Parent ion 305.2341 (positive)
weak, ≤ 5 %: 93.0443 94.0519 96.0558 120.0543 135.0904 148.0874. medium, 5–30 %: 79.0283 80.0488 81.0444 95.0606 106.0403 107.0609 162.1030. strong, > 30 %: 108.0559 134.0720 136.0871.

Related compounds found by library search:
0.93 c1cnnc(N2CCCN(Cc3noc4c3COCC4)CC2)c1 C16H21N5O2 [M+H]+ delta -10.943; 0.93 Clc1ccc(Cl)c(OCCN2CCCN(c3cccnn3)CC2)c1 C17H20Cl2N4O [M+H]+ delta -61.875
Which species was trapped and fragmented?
[M+H]+
Candidate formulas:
C17H28N4O (+1.7 ppm), C17H36S2 (+3.2 ppm), C10H25FN10 (+6.8 ppm); 8 CHNOPSFCl formulas within 10 ppm
Best-fit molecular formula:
C17H28N4O
Which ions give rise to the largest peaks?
162.1030 C9H12N3+, 136.0871 C7H10N3+, 134.0720 C7H8N3+, 108.0559 C5H6N3+, 107.0609 C6H7N2+, 106.0403 C5H4N3+, 95.0606 C5H7N2+, 81.0444 C4H5N2+
Which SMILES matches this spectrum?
OC(CN1CCCN(c2cccnn2)CC1)C1CCCCC1
Assigned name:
1-cyclohexyl-2-[4-(pyridazin-3-yl)-1,4-diazepan-1-yl]ethan-1-ol
Which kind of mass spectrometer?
Bruker timsTOF Pro 2
Which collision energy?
60 eV
CCS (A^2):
173.0
